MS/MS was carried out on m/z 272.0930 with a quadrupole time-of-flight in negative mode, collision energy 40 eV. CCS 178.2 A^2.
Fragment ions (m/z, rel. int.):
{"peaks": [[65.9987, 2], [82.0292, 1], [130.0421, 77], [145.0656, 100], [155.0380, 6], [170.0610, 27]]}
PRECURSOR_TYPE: [M-H]-. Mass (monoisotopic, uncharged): 273.1001. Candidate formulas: C15H15NO4 (+0.6 ppm), C10H15F4NO3 (+5.4 ppm), C16H16FNS (+5.6 ppm); 25 CHNOPSFCl formulas within 10 ppm. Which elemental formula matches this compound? C15H15NO4. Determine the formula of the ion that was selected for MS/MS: C15H14NO4-. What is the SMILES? CCc1ccc2occ(C(=O)NC3COC(=O)C3)c2c1. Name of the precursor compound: 5-ethyl-N-[(3S)-5-oxooxolan-3-yl]-1-benzofuran-3-carboxamide.
